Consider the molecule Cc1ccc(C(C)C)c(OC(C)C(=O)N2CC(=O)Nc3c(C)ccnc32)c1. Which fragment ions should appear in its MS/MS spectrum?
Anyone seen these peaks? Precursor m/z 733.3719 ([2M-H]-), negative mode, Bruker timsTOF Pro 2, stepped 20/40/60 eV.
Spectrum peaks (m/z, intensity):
# > 30 %
366.183 / 216.079
# ≤ 5 %
162.066 / 149.096 / 217.087
Collision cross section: 273.7
